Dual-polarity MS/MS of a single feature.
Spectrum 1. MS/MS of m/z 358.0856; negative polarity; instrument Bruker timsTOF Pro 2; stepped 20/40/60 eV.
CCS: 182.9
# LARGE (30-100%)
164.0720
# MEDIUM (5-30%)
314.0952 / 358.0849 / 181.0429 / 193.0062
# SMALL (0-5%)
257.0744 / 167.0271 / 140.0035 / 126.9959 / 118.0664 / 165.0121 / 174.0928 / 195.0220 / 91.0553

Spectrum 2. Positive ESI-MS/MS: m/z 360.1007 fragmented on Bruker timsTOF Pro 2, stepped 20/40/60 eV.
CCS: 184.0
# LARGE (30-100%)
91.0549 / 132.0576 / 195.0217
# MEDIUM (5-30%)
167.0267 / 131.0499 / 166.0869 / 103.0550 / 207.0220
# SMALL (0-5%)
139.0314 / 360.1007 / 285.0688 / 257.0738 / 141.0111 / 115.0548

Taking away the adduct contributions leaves 359.0929 from 358.0856 as [M-H]-; 359.0934 from 360.1007 as [M+H]+.
What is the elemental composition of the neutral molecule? C19H18ClNO4. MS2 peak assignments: from the [M+H]+ precursor, 195.0217 C10H8ClO2+, 167.0267 C9H8ClO+, 166.0869 C9H12NO2+, 131.0499 C9H7O+, 91.0549 C7H7+. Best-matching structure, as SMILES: O=C(O)CN(Cc1ccccc1)C(=O)C1COc2ccc(Cl)cc2C1. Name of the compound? 2-[N-benzyl-1-(6-chloro-3,4-dihydro-2H-1-benzopyran-3-yl)formamido]acetic acid.
